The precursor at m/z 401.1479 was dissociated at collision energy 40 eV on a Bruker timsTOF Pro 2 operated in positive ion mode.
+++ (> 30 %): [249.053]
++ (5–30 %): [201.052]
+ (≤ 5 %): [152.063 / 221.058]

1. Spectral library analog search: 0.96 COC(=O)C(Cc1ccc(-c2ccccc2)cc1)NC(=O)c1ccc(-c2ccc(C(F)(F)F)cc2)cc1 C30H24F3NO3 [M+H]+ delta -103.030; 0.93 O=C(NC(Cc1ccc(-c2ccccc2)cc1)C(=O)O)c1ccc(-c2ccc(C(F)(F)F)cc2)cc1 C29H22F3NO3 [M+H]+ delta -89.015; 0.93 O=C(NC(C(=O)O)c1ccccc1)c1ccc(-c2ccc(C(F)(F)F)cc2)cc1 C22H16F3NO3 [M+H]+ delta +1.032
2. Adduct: [M+H]+
3. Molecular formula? C22H19F3N2O2
4. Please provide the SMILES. O=C(NCc1noc2c1CCCC2)c1ccccc1-c1ccc(C(F)(F)F)cc1
5. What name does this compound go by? N-[(4,5,6,7-tetrahydro-1,2-benzoxazol-3-yl)methyl]-4'-(trifluoromethyl)-[1,1'-biphenyl]-2-carboxamide
